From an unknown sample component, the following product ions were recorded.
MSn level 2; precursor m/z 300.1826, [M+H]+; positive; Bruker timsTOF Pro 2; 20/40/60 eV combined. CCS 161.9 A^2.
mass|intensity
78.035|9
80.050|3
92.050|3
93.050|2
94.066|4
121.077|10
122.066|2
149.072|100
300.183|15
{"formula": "C16H21N5O", "smiles": "CN(C)c1ncccc1C(=O)N1CCCC(n2cccn2)C1", "name": "N,N-dimethyl-3-[3-(1H-pyrazol-1-yl)piperidine-1-carbonyl]pyridin-2-amine"}
